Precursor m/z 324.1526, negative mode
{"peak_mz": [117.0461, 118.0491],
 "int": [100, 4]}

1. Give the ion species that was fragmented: [M-H]-
2. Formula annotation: C19H20FN3O
3. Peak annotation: 117.0461 C7H5N2-
4. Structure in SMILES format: CCCC(=O)NC(Cn1cnc2ccccc21)c1ccc(F)cc1
5. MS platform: Bruker timsTOF Pro 2
6. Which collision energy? 40 eV
7. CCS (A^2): 178.3
